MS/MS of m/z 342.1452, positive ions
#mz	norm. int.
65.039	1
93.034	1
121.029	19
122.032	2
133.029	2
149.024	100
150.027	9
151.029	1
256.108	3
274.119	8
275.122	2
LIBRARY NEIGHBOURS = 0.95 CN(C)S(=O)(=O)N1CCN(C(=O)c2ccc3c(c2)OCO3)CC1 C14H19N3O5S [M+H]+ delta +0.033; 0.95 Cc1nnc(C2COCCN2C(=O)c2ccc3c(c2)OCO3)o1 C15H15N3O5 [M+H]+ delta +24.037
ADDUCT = [M+H]+
FORMULA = C18H19N3O4
PRECURSOR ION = C18H20N3O4+
SMILES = O=C(O)c1cccc(C(=O)N2CCCC(c3noc(C4CC4)n3)C2)c1
INSTRUMENT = Bruker timsTOF Pro 2
COLLISION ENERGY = 40 eV
CCS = 180.9
